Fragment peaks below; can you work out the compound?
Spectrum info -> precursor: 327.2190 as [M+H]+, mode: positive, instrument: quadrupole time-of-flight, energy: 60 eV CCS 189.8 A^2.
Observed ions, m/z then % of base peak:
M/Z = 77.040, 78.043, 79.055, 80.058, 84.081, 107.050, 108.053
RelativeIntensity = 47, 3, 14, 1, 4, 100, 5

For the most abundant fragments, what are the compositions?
107.050 C7H7O+; 79.055 C6H7+; 77.040 C6H5+
Give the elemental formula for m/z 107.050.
C7H7O+
What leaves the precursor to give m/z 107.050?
C12H20N4
Assigned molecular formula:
C19H26N4O
Degree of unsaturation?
9
Tentative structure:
c1cc(CN2CCCC(n3cncn3)C2)cc(OC2CCCC2)c1
Q: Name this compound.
1-{[3-(cyclopentyloxy)phenyl]methyl}-3-(1H-1,2,4-triazol-1-yl)piperidine
